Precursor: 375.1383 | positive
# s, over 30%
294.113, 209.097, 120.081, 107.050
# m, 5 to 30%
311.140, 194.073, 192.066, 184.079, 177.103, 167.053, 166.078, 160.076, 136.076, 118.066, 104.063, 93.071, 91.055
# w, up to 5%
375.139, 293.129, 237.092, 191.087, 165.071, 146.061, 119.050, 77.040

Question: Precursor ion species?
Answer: [M+H]+
Question: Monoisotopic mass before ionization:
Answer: 374.1300
Question: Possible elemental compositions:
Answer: C19H22N2O4S (+2.7 ppm), C13H23N6O3PS (+5.4 ppm), C12H19FN8O3S (+6.8 ppm); 113 CHNOPSFCl formulas within 10 ppm
Question: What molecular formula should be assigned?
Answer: C19H22N2O4S
Question: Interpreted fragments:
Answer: 294.113 C18H16NO3+; 136.076 C8H10NO+; 120.081 C8H10N+; 107.050 C7H7O+; 104.063 C8H8+
Question: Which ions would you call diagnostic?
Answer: 107.050 = hydroxybenzyl, 91.055 = benzyl/tropylium
Question: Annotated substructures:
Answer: amide; phenol; benzene ring
Question: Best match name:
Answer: 2-[2-(4-hydroxyphenyl)acetamido]-N-{[4-(methanesulfinylmethyl)phenyl]methyl}acetamide
Question: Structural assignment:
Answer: CS(=O)Cc1ccc(CNC(=O)CNC(=O)Cc2ccc(O)cc2)cc1
Question: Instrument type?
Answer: Bruker timsTOF Pro 2
Question: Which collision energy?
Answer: stepped 20/40/60 eV
Question: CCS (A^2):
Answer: 185.4
